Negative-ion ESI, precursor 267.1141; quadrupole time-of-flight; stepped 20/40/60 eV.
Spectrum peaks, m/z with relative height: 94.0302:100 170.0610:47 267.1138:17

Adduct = [M-H]-
Formula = C16H16N2O2
Precursor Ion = C16H15N2O2-
Smiles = O=C(NCC1CC1)c1cccc(Oc2ccncc2)c1
Name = N-(cyclopropylmethyl)-3-(pyridin-4-yloxy)benzamide
